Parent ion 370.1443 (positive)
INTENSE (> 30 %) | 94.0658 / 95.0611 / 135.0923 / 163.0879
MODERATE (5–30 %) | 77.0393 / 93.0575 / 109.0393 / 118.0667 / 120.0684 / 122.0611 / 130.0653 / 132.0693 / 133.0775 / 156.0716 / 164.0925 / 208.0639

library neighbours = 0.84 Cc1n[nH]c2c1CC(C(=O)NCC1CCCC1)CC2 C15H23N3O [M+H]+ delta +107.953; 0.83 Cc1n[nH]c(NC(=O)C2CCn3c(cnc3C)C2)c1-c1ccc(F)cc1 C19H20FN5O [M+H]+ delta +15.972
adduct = [M+H]+
formula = C19H20ClN5O
fragments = 208.0639 C10H11ClN3+, 135.0923 C8H11N2+, 118.0667 C8H8N+, 109.0393 C5H5N2O+, 95.0611 C5H7N2+, 94.0658 C6H8N+, 93.0575 C6H7N+, 77.0393 C6H5+
groups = amide, benzene ring, imidazole, pyrazole, aryl chloride
smiles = Cc1[nH]nc(NC(=O)C2CCn3c(cnc3C)C2)c1-c1ccc(Cl)cc1
name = N-[4-(4-chlorophenyl)-5-methyl-1H-pyrazol-3-yl]-3-methyl-5H,6H,7H,8H-imidazo[1,5-a]pyridine-7-carboxamide
instrument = Bruker timsTOF Pro 2
collision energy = 60 eV
ccs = 191.4
